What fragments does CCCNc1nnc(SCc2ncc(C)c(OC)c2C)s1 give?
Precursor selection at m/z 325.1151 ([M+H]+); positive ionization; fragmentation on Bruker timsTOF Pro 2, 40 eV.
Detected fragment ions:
{"ions": [[77.039, 2], [93.071, 4], [102.013, 2, "C2H4N3S+"], [120.081, 13, "C8H10N+"], [136.076, 13, "C8H10NO+"], [144.060, 8, "C5H10N3S+"], [148.076, 3, "C9H10NO+"], [150.092, 9, "C9H12NO+"], [166.033, 11, "C8H8NOS+"], [182.064, 100, "C9H12NOS+"]]}
Collision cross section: 177.6
